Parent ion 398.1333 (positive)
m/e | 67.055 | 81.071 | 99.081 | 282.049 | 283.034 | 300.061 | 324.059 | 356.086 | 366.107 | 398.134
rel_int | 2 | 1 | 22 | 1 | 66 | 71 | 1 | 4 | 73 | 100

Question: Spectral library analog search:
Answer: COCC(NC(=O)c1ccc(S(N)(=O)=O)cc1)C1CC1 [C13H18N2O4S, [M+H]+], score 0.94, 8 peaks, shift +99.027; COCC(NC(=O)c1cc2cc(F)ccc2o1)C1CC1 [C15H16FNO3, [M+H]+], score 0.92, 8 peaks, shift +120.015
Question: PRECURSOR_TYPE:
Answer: [M+H]+
Question: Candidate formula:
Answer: C18H18F3N3O4
Question: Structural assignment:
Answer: COCC(NC(=O)c1ccc(-n2ncc(C(=O)O)c2C(F)(F)F)cc1)C1CC1
Question: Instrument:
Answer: Bruker timsTOF Pro 2
Question: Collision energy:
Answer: 20 eV
Question: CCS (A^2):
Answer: 194.7
